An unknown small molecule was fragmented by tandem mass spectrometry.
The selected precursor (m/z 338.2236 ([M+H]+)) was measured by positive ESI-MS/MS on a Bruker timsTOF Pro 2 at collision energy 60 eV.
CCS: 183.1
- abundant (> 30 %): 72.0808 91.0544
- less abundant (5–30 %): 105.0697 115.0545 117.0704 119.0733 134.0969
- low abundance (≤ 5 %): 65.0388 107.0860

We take [M+H]+, so the intact neutral weighs 338.2236 - 1.0073 = 337.2163 Da.
Elemental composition C21H27N3O (+2.7 ppm, RDBE 10), picked from 17 formulas within 10 ppm.
Key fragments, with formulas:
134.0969 C9H12N+, loss of C12H16N2O
119.0733 C8H9N+, loss of C13H19N2O
117.0704 C9H9+, loss of C12H19N3O
115.0545 C9H7+, loss of C12H21N3O
105.0697 C8H9+, loss of C13H19N3O
91.0544 C7H7+, loss of C14H21N3O; benzyl/tropylium
72.0808 C4H10N+, loss of C17H18N2O
Here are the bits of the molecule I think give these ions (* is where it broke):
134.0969 *N1CCc2ccccc2C1
117.0704 *CCc1ccccc1C*
115.0545 *CCc1ccccc1C*
91.0544 *Cc1ccccc1
Identified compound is 3-benzyl-1-[2-methyl-2-(1,2,3,4-tetrahydroisoquinolin-2-yl)propyl]urea; C21H27N3O; N(Cc1ccccc1)C(=O)NCC(C)(C)N1CCc2ccccc2C1
